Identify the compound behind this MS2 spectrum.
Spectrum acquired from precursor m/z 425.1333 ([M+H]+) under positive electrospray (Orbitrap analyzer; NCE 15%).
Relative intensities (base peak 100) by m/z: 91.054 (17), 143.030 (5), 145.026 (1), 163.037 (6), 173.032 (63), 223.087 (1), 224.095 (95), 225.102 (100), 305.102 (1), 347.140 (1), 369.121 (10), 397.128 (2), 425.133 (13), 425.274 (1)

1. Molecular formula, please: C21H15F3N6O
2. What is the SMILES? O=C(c1nnn(-c2ccc(C(F)(F)F)cc2)n1)N(Cc1ccccc1)c1ccccn1
